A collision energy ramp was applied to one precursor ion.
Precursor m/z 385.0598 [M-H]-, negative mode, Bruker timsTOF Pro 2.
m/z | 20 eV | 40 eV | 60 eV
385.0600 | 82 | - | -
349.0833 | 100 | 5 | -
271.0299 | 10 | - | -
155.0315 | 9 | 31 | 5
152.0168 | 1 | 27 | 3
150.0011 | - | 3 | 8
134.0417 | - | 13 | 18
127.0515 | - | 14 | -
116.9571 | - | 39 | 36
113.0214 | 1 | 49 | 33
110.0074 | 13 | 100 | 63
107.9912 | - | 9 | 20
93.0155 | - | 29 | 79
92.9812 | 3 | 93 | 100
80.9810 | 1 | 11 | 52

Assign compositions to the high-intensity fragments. 349.0833 C17H15F2N2O2S-, 155.0315 C8H5F2O-, 152.0168 C7H6NOS-, 134.0417 C8H5FN-, 127.0515 C5H7N2O2-, 116.9571 C4H2ClS-, 113.0214 C6H3F2-, 110.0074 C5H4NS-
Empirical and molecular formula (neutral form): C17H17ClF2N2O2S
Can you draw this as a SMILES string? O=C(CN1CCOC(c2ccc(F)cc2F)C1)NCc1ccc(Cl)s1
